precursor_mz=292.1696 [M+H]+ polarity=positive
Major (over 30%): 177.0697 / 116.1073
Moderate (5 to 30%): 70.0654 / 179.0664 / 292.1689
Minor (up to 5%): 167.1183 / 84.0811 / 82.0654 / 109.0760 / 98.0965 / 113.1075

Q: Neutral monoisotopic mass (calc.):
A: 291.1617
Q: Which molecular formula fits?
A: C12H25N3O3S
Q: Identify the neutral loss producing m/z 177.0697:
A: C6H13NO
Q: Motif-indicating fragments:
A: 70.0654 = pyrrolinium (proline/pyrrolidine immonium)
Q: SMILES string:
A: CNCC1CCCN1S(=O)(=O)N1CC(C)OCC1C
Q: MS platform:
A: Bruker timsTOF Pro 2
Q: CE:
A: 20/40/60 eV combined
Q: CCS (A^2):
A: 167.1
